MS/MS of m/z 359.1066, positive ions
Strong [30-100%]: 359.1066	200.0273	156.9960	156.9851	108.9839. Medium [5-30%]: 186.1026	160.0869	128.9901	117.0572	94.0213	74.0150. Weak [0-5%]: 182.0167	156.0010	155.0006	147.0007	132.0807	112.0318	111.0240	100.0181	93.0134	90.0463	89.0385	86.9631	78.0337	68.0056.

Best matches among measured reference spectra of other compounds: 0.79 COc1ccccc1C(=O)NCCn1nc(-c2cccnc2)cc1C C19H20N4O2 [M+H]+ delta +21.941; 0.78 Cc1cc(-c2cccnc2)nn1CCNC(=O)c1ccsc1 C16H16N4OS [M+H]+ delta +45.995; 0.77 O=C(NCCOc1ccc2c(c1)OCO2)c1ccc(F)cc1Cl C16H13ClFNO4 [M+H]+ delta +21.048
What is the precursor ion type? [M+H]+
Give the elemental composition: C18H16ClFN4O
Fragment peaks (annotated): 200.0273 C9H8ClFNO+, 186.1026 C11H12N3+, 160.0869 C9H10N3+, 156.9851 C7H3ClFO+, 108.9839 C6H2Cl+
Compute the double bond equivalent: 12
Output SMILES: Cc1cc(-c2cccnc2)nn1CCNC(=O)c1c(F)cccc1Cl
Instrument: Orbitrap ID-X, MSn scans merged into one pseudo-MS2
Collision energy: stepped or merged NCE 20/30/40/60
